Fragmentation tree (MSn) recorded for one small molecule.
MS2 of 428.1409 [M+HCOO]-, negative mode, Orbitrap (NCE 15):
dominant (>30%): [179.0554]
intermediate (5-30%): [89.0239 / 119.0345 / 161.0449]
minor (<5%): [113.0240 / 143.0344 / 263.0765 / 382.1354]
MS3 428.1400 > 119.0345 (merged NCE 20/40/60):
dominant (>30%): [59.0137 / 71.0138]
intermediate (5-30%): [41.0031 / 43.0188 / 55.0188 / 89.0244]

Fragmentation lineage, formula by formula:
C15H26NO13- -(C11H19NO9)-> C4H7O4-
1. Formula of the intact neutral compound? C14H25NO11
2. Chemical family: Organooxygen compounds
3. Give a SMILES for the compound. CC(=O)NC1C(O)OC(CO)C(OC2OC(CO)C(O)C(O)C2O)C1O
4. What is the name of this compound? N-acetyllactosamine
